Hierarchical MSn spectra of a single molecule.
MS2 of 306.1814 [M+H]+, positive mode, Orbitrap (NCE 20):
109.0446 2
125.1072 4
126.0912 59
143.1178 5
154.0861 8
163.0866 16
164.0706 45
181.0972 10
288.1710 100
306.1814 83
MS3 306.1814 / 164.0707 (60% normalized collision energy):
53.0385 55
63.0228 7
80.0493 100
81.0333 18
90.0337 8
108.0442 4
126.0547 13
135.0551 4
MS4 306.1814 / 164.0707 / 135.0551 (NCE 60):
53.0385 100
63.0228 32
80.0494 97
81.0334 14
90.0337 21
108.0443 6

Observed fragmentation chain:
C16H24N3O3+, minus C7H14N2O gives C9H10NO2+
{"formula": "C16H23N3O3", "smiles": "CCOc1cccc(CC(=O)NC2CCC(=O)NC2(C)C)n1"}
